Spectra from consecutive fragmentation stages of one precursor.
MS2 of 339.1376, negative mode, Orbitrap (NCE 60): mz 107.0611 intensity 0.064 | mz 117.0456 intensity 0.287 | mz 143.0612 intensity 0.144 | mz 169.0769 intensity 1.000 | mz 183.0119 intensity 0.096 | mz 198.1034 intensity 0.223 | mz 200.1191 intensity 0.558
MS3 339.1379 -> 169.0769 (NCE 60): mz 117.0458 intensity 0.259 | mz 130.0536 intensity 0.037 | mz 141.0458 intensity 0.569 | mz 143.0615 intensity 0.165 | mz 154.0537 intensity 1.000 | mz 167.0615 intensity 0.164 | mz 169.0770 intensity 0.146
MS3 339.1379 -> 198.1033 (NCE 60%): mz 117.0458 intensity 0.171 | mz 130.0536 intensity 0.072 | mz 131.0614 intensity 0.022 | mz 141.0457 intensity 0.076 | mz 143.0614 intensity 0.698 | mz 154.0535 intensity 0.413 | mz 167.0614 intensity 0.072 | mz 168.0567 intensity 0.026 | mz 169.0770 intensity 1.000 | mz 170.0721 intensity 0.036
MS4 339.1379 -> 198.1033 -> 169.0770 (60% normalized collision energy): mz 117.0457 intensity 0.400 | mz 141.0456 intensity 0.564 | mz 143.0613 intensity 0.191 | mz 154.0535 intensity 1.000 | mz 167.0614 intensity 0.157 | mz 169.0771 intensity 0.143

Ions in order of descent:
C19H20ClN4- -(C8H11ClN2)-> C11H9N2-
C19H20ClN4- -(C7H8ClN)-> C12H12N3- -(CH3N)-> C11H9N2-
Q: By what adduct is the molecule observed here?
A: [M-H]-
Q: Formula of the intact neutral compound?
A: C19H21ClN4
Q: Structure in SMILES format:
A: Clc1cccc(CN=C2Nc3ccccc3NC23CCNCC3)c1
Q: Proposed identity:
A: Liproxstatin-1
